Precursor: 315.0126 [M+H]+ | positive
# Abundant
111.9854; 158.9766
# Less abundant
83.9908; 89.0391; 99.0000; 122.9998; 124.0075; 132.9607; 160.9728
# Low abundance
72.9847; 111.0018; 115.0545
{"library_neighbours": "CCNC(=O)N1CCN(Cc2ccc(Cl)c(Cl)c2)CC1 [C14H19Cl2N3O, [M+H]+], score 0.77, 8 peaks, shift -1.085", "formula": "C13H12Cl2N2OS", "smiles": "CC(CNC(=O)c1cscn1)c1c(Cl)cccc1Cl", "instrument": "Bruker timsTOF Pro 2", "collision_energy": "60 eV", "ccs": "162.7"}
